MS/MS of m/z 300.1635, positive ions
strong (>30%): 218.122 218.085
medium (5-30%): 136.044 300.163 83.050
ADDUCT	[M+H]+
NEUTRAL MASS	299.1555
FORMULA	C15H25NO3S
SMILES	C=CCCC(=O)N(C1CCCCC1)C1CCS(=O)(=O)C1
INSTRUMENT	Bruker timsTOF Pro 2
COLLISION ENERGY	20 eV
CCS	167.7
